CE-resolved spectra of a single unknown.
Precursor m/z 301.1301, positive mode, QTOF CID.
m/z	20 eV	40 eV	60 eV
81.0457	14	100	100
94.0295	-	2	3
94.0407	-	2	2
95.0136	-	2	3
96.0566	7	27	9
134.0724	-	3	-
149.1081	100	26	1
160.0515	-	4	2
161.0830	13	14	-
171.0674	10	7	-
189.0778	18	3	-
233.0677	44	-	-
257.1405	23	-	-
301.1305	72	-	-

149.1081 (C9H13N2+) is most intense at low collision energy but is overtaken by 81.0457 (C4H5N2+) at high collision energy.
adduct	[M+H]+
fragments	257.1405 C14H17N4O+; 233.0677 C10H9N4O3+; 189.0778 C9H9N4O+; 171.0674 C9H7N4+; 161.0830 C8H9N4+; 149.1081 C9H13N2+; 81.0457 C4H5N2+
formula	C15H16N4O3
smiles	O=c1oc(-c2ccco2)nn1Cc1ccn(C2CCCC2)n1
name	3-[(1-cyclopentyl-1H-pyrazol-3-yl)methyl]-5-(furan-2-yl)-2,3-dihydro-1,3,4-oxadiazol-2-one
